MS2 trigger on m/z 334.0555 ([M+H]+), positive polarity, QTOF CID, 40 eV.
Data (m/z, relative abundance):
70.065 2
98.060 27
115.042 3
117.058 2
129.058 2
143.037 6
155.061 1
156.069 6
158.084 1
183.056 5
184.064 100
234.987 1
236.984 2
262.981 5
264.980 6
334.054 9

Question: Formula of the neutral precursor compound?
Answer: C15H16BrN3O
Question: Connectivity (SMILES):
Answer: Cc1cc(C(=O)N2CCCC2)nn1-c1ccc(Br)cc1
